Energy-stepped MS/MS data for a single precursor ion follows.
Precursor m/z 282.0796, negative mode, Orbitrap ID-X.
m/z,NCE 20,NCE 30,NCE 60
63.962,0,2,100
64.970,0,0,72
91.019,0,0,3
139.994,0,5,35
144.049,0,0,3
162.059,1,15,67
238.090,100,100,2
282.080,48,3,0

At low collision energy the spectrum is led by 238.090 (C12H16NO2S-); at high energy, 63.962 (O2S-) takes over.
Q: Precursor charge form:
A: [M-H]-
Q: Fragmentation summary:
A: 238.090 C12H16NO2S-; 162.059 C6H12NO2S-; 139.994 C6H4O2S-; 64.970 HO2S-; 63.962 O2S-
Q: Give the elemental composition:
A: C13H17NO4S
Q: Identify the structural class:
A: Benzenoids > Benzene and substituted derivatives > Benzenesulfonamides
Q: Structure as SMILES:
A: O=C(O)c1ccc(S(=O)(=O)NC2CCCCC2)cc1
